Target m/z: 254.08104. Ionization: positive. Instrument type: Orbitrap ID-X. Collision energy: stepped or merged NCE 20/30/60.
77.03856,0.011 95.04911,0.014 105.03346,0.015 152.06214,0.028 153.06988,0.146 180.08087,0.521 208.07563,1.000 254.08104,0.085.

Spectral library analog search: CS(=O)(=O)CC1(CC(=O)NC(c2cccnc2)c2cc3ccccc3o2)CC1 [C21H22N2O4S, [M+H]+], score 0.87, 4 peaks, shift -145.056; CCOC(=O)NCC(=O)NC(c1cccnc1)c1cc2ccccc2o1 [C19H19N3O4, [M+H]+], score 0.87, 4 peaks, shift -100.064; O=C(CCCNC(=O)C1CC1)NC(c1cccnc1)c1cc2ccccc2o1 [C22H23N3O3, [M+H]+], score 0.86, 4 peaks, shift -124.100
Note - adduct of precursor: [M+H]+
Which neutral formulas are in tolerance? C7H12F5NO3 (+0.1 ppm), C15H11NO3 (-0.5 ppm), C7H13ClFN5O2 (-1.6 ppm), C8H17ClN3O2P (-3.7 ppm), C10H14F3NOS (-4.2 ppm); 14 CHNOPSFCl formulas within 5 ppm
Elemental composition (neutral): C15H11NO3
Major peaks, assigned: 208.07563 C14H10NO+, 180.08087 C13H10N+
Elucidated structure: O=C(O)Cc1cccc2oc(-c3ccccc3)nc12
